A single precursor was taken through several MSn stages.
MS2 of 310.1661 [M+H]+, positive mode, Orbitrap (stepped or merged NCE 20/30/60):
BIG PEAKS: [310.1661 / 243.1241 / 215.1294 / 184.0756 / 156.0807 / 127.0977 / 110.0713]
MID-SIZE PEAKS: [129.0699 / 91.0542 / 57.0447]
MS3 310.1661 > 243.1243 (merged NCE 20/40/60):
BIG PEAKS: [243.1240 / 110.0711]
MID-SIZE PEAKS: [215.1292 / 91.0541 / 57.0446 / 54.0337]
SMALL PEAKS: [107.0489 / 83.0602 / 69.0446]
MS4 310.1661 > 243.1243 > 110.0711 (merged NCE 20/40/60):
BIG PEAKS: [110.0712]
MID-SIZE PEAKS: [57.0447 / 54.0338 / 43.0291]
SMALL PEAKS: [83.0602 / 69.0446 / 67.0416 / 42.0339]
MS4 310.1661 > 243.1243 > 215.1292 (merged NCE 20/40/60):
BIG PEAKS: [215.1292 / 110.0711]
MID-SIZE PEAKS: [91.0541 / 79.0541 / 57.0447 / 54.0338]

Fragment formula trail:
C17H20N5O+ -(C4H5N)-> C13H15N4O+ -(C8H7NO)-> C5H8N3+
C17H20N5O+ -(C4H5N)-> C13H15N4O+ -(CO)-> C12H15N4+
Formula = C17H19N5O
Smiles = Cn1cnc(CCNC(=O)C(c2ccccc2)n2cccc2)n1
